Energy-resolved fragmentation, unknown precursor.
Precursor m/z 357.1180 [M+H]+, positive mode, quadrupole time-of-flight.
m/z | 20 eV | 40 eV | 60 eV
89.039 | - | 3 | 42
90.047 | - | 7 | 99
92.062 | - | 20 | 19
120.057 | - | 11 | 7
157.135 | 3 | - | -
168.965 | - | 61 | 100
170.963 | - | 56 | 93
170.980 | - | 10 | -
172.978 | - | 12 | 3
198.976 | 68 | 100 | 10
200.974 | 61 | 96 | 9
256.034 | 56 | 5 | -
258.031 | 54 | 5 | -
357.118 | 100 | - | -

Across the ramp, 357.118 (C16H26BrN2O2+) is the base peak at the low end and 168.965 (C7H6Br+) at the high end.
fragments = 256.034 C11H15BrNO+, 198.976 C8H8BrO+, 168.965 C7H6Br+, 120.057 C8H8O+, 92.062 C7H8+, 90.047 C7H6+, 89.039 C7H5+
formula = C16H25BrN2O2
smiles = COc1ccc(Br)cc1CN(C)C(C)C(=O)NC(C)(C)C
